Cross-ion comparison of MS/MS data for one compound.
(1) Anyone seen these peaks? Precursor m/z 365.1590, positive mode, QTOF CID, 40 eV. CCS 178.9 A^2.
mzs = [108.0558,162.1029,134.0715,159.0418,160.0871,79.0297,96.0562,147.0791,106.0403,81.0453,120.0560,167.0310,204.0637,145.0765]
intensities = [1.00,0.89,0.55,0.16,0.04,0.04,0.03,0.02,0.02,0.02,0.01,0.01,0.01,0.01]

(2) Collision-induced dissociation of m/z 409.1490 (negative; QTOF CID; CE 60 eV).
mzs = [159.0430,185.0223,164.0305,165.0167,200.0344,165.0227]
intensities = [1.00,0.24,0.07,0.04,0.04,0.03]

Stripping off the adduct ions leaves 364.1517 from 365.1590 as [M+H]+, 364.1508 from 409.1490 as [M+HCOO]-.
Molecular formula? C18H19F3N4O
Which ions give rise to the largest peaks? from the [M+H]+ precursor, 162.1029 C9H12N3+; 160.0871 C9H10N3+; 159.0418 C8H6F3+; 134.0715 C7H8N3+; 108.0558 C5H6N3+
Write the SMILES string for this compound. O=C(Cc1ccc(C(F)(F)F)cc1)NC1CCN(c2ncccn2)CC1
Name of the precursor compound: N-[1-(pyrimidin-2-yl)piperidin-4-yl]-2-[4-(trifluoromethyl)phenyl]acetamide
